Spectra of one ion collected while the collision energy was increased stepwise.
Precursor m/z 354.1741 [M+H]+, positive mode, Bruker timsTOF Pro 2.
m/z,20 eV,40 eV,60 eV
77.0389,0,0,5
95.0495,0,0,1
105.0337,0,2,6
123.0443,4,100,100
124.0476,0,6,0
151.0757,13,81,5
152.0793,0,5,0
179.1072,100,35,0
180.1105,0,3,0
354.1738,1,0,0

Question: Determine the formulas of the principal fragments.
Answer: 179.1072 C11H15O2+; 151.0757 C9H11O2+
Question: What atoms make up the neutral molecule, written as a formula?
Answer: C18H27NO4S
Question: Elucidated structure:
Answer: CCOc1ccc(CN2CCC3CCC(C2)S3(=O)=O)cc1OCC
